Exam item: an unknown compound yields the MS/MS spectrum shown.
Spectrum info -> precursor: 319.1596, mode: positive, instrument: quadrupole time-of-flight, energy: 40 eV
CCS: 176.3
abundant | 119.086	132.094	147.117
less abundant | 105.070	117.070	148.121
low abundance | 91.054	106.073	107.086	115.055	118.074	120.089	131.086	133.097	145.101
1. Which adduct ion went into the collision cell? [M+H]+
2. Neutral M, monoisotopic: 318.1514
3. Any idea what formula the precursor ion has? C16H23N4OS+
4. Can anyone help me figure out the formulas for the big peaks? 147.117 C11H15+; 132.094 C10H12+; 119.086 C9H11+
5. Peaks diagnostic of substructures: 91.054 = benzyl/tropylium
6. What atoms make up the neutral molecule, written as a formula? C16H22N4OS
7. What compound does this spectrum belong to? 2-(3-{[(4-tert-butylphenyl)methyl]sulfanyl}-5-methyl-4H-1,2,4-triazol-4-yl)acetamide
8. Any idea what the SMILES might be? Cc1nnc(SCc2ccc(C(C)(C)C)cc2)n1CC(N)=O
